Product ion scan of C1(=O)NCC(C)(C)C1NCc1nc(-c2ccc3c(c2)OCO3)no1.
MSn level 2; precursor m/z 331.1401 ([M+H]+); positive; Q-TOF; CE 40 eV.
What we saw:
72.081(85) (C4H10N+);84.081(891) (C5H10N+);112.076(74) (C6H10NO+);113.108(383) (C6H13N2+);121.029(36) (C7H5O2+);141.103(999) (C7H13N2O+);163.051(145) (C8H7N2O2+);274.120(23) (C14H16N3O3+).
